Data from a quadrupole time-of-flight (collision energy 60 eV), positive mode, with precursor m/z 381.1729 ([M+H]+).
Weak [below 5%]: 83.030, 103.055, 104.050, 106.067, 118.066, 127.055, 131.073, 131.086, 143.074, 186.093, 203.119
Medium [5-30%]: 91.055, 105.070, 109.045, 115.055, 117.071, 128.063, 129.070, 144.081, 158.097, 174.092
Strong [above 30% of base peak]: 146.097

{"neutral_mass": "380.1649", "precursor_ion": "C21H22FN4O2+", "fragments": "109.045 C7H6F+, 105.070 C8H9+", "diagnostic_ions": "109.045 = fluorobenzyl", "formula": "C21H21FN4O2", "rdbe": "13", "groups": "amide; tertiary amine; benzene ring; pyrrolidine; aryl fluoride", "smiles": "NC(=O)C1(c2ccccc2)CCN(Cc2nc(Cc3ccc(F)cc3)no2)C1"}
